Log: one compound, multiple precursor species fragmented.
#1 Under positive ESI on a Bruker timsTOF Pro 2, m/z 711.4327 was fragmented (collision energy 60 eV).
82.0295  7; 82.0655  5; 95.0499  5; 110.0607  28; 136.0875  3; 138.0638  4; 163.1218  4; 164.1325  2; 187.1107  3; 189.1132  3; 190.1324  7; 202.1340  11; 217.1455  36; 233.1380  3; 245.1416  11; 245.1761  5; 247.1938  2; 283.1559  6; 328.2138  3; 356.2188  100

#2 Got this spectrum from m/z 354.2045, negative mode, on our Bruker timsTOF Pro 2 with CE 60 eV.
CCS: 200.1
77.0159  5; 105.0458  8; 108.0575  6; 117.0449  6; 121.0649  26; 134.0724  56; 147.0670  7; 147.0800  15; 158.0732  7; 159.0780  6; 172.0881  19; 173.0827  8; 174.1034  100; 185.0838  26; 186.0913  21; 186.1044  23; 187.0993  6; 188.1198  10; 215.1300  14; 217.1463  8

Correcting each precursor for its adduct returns 355.2127 from 711.4327 as [2M+H]+; 355.2118 from 354.2045 as [M-H]-.
State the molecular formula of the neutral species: C18H25N7O. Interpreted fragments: from the [M-H]- precursor, 186.1044 C11H12N3-, 185.0838 C10H9N4-, 174.1034 C10H12N3-, 134.0724 C7H8N3-, 121.0649 C8H9O-. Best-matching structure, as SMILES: CCn1nnc(C)c1C(=O)N1CC(c2nc(C3CC3)n[nH]2)C(C2CC2)C1.
